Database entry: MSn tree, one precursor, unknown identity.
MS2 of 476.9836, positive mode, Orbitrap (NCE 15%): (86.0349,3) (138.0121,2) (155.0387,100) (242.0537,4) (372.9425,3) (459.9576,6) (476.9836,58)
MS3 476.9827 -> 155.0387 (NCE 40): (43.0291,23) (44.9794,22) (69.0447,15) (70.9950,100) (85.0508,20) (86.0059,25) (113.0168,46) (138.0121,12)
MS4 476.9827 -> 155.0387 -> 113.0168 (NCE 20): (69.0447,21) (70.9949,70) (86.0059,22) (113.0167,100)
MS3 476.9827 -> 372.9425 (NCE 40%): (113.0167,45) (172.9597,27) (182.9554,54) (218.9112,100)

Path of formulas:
C14H18BrN6O2S3+ -(C9H11BrN2O2S2)-> C5H7N4S+ -(CH2N2)-> C4H5N2S+
Which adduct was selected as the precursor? [M+H]+
Proposed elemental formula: C14H17BrN6O2S3
Translate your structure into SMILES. NC(N)=Nc1nc(CSCCN=CNS(=O)(=O)c2ccc(Br)cc2)cs1
State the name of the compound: Ebrotidine
